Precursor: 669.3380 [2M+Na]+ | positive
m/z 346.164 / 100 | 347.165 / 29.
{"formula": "C18H21N5O", "fragments": "346.164 C18H21N5NaO+", "instrument": "Bruker timsTOF Pro 2", "collision_energy": "40 eV", "ccs": "260.7"}
